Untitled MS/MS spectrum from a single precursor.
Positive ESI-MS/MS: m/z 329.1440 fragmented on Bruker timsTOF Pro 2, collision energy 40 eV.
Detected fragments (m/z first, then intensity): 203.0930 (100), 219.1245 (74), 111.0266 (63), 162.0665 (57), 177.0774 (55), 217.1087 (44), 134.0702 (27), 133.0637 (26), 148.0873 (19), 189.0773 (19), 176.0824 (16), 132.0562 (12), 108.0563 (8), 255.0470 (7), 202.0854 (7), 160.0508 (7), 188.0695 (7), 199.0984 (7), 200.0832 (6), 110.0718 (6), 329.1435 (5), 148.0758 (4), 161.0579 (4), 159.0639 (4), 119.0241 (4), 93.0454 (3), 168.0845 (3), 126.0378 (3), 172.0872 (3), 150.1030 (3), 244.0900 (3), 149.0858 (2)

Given [M+H]+, one obtains M = 329.1440 - 1.0073 = 328.1367 Da.
Neutral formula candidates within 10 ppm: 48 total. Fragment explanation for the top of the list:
C14H21FN4O2S -0.6 ppm, 93%
C9H22ClFN8S +2.0 ppm, 90%
C15H25N2O2PS -2.2 ppm, 88%
C17H20N4OS +2.9 ppm, 95%
Highest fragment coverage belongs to C17H20N4OS, which deviates by +2.9 ppm and has RDBE 10.
Fragment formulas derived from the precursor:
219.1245 C11H15N4O+, loss of C6H6S
203.0930 C10H11N4O+, loss of C7H10S
177.0774 C8H9N4O+, loss of C9H12S
162.0665 C8H8N3O+, loss of C9H13NS
111.0266 C6H7S+, loss of C11H14N4O
The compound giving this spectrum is 3-methyl-N-[(3-methylthiophen-2-yl)methyl]-N-(propan-2-yl)-[1,2,4]triazolo[4,3-a]pyridine-6-carboxamide, C17H20N4OS, SMILES Cc1ccsc1CN(C(=O)c1ccc2nnc(C)n2c1)C(C)C.
